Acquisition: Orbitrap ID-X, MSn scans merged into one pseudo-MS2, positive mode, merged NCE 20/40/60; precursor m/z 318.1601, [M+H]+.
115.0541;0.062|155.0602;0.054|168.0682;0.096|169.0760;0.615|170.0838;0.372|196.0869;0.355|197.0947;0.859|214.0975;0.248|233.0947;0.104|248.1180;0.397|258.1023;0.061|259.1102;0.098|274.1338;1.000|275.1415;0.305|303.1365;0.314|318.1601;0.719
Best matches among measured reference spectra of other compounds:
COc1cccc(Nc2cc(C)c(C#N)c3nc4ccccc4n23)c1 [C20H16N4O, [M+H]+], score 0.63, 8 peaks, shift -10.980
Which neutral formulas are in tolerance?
C20H19N3O (0.0 ppm), C11H25ClFN3O4 (+3.3 ppm), C17H20FN3O2 (-3.6 ppm), C15H19F4N3 (+4.1 ppm), C9H22ClF2N7O (-4.5 ppm); 15 CHNOPSFCl formulas within 5 ppm
Anyone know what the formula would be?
C20H19N3O
SMILES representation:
COc1ccc(N2C(C)=Nc3ccc(C)c4nc(C)cc2c34)cc1
